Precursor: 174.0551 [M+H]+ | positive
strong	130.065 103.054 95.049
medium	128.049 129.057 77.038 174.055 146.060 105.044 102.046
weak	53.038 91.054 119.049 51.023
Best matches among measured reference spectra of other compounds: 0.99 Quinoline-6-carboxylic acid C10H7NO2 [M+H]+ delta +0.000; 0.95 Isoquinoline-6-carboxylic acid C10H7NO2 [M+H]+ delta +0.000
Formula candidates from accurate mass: C10H7NO2 (+0.8 ppm), C5H10F3NS (-4.5 ppm)
What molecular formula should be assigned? C10H7NO2
Which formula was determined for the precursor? C10H8NO2+
What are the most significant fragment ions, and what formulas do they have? 130.065 C9H8N+; 129.057 C9H7N+; 128.049 C9H6N+
Losses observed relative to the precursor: CO2 (carbon dioxide) to 130.065; CH2O2 (formic acid (or H2O + CO)) to 128.049
Class-specific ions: 77.038 = phenyl
Annotation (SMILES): n1cccc2c(C(=O)O)cccc12
Assigned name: Quinoline-5-carboxylic acid
MS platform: Orbitrap ID-X
CE: NCE 60
